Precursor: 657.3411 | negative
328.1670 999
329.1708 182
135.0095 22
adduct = [2M-H]-
formula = C18H23N3O3
fragments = 328.1670 C18H22N3O3-
rdbe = 9
smiles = Cc1cc(C)n(CC2CCN(C(=O)c3c(O)cccc3O)CC2)n1
instrument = Bruker timsTOF Pro 2
collision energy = 20 eV
ccs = 256.0
